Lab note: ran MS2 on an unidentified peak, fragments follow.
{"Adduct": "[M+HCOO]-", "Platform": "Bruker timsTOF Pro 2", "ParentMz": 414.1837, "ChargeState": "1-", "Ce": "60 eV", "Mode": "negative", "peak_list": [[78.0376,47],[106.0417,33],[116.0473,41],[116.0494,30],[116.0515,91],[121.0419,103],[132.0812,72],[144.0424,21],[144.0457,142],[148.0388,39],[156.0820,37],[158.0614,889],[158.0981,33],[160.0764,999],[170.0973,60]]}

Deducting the [M+HCOO]- adduct from the precursor gives 414.1837 - 44.9982 = 369.1855 Da.
Filtering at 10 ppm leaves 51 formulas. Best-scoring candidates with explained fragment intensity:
C21H24FN3O2 +0.7 ppm, 100%
C19H23F4N3 +7.3 ppm, 100%
C17H20FN9 +7.9 ppm, 100%
Both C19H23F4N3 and C21H24FN3O2 rationalize the MS/MS pattern to the same extent, and the correct formula is C21H24FN3O2 (+0.7 ppm, RDBE 11).
Product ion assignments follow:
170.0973 C12H12N-, loss of C10H13FN2O4
160.0764 C10H10NO-, loss of C12H15FN2O3
158.0614 C10H8NO-, loss of C12H17FN2O3
144.0457 C9H6NO-, loss of C13H19FN2O3
132.0812 C9H10N-, loss of C13H15FN2O4
Substructures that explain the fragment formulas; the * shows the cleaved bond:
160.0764 *NC(=O)C(C)Cc1ccccc1*
158.0614 *NC(=O)C(C)Cc1ccccc1*
Answer: C21H24FN3O2, CC(Cc1ccccc1F)C(=O)NC1CCN(C(=O)c2ccncc2)CC1
